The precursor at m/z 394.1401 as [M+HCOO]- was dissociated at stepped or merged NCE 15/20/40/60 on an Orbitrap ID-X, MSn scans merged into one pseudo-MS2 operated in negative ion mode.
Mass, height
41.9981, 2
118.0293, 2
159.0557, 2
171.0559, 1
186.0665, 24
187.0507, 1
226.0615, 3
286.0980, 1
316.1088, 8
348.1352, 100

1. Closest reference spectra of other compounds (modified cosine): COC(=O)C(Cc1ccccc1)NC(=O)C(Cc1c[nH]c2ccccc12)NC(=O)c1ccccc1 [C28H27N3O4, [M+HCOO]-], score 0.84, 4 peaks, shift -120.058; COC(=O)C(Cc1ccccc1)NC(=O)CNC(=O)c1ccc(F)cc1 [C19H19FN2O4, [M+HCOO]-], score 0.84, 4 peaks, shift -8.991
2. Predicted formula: C20H19N3O3
3. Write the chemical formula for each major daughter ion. 348.1352 C20H18N3O3-, 316.1088 C19H14N3O2-, 226.0615 C12H8N3O2-, 186.0665 C10H8N3O-
4. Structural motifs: amide, phenol, methoxy, benzene ring, pyrimidine
5. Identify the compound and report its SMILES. COc1ccccc1CCC(=O)Nc1cnc(-c2cccc(O)c2)nc1
